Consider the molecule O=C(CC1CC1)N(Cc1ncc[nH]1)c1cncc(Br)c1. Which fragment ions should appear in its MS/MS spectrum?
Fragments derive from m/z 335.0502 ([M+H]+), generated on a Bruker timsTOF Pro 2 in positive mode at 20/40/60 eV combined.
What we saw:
<peaks>
253.0090 100
172.9717 91
81.0458 27
335.0511 20
184.9716 14
255.0115 10
94.0534 8
198.9508 5
</peaks>
Ion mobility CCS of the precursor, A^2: 173.6
